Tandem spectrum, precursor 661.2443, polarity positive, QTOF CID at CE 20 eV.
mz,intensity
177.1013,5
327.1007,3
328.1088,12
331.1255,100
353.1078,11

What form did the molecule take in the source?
[2M+H]+
Based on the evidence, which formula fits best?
C18H16F2N2O2
Formula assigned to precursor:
C36H33F4N4O4+
RDBE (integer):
11
Molecular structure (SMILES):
C1(=O)NC(C)CN(C(=O)Cc2c(F)cccc2F)c2ccccc21
